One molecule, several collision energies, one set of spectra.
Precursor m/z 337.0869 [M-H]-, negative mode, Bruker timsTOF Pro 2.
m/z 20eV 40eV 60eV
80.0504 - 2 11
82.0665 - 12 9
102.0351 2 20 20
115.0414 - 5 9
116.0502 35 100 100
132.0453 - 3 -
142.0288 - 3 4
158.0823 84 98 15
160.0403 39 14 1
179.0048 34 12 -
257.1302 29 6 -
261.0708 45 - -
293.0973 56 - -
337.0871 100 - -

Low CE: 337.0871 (C15H17N2O5S-) most intense. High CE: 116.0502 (C8H6N-) most intense.
{"fragments": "293.0973 C14H17N2O3S-; 261.0708 C13H13N2O2S-; 179.0048 C8H5NO2S-; 158.0823 C7H12NO3-; 116.0502 C8H6N-; 102.0351 C7H4N-; 82.0665 C5H8N-; 80.0504 C5H6N-", "formula": "C15H18N2O5S", "smiles": "COCC1(C(=O)O)CCCN1S(=O)(=O)Cc1cccc(C#N)c1", "name": "1-[(3-cyanophenyl)methanesulfonyl]-2-(methoxymethyl)pyrrolidine-2-carboxylic acid"}
